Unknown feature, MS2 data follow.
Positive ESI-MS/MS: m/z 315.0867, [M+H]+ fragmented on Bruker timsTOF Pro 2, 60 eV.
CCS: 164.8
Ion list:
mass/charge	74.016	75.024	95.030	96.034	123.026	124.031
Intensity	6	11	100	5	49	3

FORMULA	C13H10F4N4O
SMILES	O=C(c1ccc(F)cc1)N1CCn2c(nnc2C(F)(F)F)C1
